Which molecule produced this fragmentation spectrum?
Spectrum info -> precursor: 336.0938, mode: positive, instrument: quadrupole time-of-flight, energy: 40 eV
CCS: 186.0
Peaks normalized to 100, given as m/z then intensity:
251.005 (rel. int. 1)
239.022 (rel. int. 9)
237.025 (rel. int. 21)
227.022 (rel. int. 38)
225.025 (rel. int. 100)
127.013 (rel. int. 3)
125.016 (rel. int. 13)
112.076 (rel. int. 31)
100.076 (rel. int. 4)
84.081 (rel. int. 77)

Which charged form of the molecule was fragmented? [M+H]+. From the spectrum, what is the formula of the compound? C16H18ClN3OS. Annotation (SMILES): c1cc(Cl)cc(Cc2cnc(NC(=O)C3CCCNC3)s2)c1.
